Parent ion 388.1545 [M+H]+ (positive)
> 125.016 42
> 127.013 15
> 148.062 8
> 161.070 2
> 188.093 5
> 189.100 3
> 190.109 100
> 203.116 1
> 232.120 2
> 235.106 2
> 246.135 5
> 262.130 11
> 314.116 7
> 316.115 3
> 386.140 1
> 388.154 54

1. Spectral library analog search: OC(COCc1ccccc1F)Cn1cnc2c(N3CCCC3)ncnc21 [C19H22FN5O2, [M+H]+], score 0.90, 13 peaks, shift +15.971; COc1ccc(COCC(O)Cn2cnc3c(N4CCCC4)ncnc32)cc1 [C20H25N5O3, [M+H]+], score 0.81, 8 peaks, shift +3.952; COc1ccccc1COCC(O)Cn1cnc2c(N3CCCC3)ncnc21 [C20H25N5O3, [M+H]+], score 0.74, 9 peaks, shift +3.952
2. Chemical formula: C19H22ClN5O2
3. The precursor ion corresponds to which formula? C19H23ClN5O2+
4. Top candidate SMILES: OC(COCc1ccccc1Cl)Cn1cnc2c(N3CCCC3)ncnc21
5. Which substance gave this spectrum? 1-[(2-chlorophenyl)methoxy]-3-[6-(pyrrolidin-1-yl)-9H-purin-9-yl]propan-2-ol
6. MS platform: Bruker timsTOF Pro 2
7. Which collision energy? 40 eV
8. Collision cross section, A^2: 180.0
